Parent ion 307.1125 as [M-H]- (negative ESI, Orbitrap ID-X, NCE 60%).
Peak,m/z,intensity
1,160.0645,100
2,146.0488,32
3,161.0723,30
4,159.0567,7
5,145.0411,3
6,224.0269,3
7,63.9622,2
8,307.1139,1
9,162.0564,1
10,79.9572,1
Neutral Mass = 308.1195
Precursor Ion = C15H19N2O3S-
Fragments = 161.0723 C9H9N2O-; 160.0645 C9H8N2O-; 159.0567 C9H7N2O-; 146.0488 C8H6N2O-
Formula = C15H20N2O3S
Rdbe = 7
Groups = lactam; aniline nitrogen; sulfonamide; benzene ring
Smiles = CN1C(=O)Cc2cc(NS(=O)(=O)C3CCCCC3)ccc21
